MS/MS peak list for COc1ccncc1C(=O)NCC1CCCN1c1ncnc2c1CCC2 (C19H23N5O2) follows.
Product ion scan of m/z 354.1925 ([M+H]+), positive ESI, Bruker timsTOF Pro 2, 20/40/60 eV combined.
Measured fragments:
mzs = { 78.0338, 119.0607, 136.0399, 148.0875, 174.1025, 202.1343, 233.1766, 354.1927 };
intensities = { 13, 4, 50, 28, 5, 28, 5, 100 };
assignment = ["C5H4N+", "C7H7N2+", "C7H6NO2+", "C8H10N3+", "C10H12N3+", "C12H16N3+", "", "C19H24N5O2+"]
